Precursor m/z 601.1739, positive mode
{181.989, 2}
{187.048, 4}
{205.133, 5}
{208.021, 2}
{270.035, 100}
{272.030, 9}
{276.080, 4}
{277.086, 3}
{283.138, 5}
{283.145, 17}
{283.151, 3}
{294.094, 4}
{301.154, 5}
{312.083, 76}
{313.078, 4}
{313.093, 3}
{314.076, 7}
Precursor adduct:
[2M+Na]+
Neutral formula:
C11H19N3O2S2
Putative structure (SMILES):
CC(C)Oc1nnc(SCC(=O)NCC(C)C)s1
Instrument:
Bruker timsTOF Pro 2
CE:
40 eV
